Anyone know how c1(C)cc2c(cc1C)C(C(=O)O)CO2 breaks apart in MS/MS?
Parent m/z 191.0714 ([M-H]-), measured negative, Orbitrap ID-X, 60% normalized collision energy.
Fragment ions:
<peaks>
(44.998, 47) CHO2-
(121.066, 12) C8H9O-
(145.066, 56) C10H9O-
(147.082, 100) C10H11O-
</peaks>
